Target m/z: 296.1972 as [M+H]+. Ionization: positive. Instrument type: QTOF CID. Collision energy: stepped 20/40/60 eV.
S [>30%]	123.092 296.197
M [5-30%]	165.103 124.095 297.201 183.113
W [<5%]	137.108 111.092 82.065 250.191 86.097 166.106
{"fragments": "165.103 C9H13N2O+; 123.092 C7H11N2+", "formula": "C15H25N3O3", "groups": "carboxylic acid; amide; pyrazole", "smiles": "CC(C)CC(NC(=O)CCc1c(C)nn(C)c1C)C(=O)O"}
